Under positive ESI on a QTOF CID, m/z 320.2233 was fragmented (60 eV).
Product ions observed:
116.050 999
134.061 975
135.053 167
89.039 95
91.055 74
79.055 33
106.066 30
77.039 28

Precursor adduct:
[M+H]+
Composition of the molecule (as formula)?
C19H29NO3
In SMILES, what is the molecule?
CC(NC(=O)c1ccccc1COC1CCOCC1)C(C)(C)C
